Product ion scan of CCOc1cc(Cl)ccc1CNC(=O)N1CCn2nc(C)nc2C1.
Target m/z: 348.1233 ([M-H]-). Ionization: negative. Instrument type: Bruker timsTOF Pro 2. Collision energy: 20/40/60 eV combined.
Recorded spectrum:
TALL: 137.084 [C6H9N4-], 95.049 | MEDIUM: 348.123 [C16H19ClN5O2-], 210.033 [C10H9ClNO2-], 82.041 [C3H4N3-], 96.056 [C4H6N3-] | SHORT: 180.993, 135.068 [C6H7N4-], 110.072 [C5H8N3-]
Collision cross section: 186.1
